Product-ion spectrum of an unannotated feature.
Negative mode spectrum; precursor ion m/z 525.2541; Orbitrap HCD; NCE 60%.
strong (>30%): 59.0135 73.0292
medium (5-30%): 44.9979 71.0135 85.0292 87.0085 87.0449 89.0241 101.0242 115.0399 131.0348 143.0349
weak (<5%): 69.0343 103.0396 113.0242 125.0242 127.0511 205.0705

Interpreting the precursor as [M+HCOO]- gives M = 525.2541 - 44.9982, i.e. 480.2559 Da.
Candidate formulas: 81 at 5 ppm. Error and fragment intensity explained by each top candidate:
C21H35F3N4O5 -0.1 ppm, 100%
C19H32N10O5 +0.4 ppm, 100%
C19H40N6O4S2 +1.4 ppm, 100%
C22H40O11 -2.4 ppm, 98%
Rather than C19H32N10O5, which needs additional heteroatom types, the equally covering C22H40O11 is selected (-2.4 ppm, RDBE 3).
Fragment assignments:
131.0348 C5H7O4-, loss of C18H34O9
115.0399 C5H7O3-, loss of C18H34O10
101.0242 C4H5O3-, loss of C19H36O10
89.0241 C3H5O3-, loss of C20H36O10
85.0292 C4H5O2-, loss of C19H36O11
73.0292 C3H5O2-, loss of C20H36O11
71.0135 C3H3O2-, loss of C20H38O11
59.0135 C2H3O2-, loss of C21H38O11; acetate or sugar cross-ring ion
44.9979 CHO2-, loss of C22H40O11
Matched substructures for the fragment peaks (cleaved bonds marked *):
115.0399 *C(C)C(O)C(O)C(*)O
101.0242 *OC(C)C(O)C(*)O
85.0292 *C(C)C(O)C(*)O
73.0292 *OC(C)C(*)O
Based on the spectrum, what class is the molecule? Lipids and lipid-like molecules > Fatty Acyls > Fatty acyl glycosides
Note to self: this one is CC(=CCCC(C)(C)O)CCOC1OC(COC2OC(C)C(O)C(O)C2O)C(O)C(O)C1O, C22H40O11.
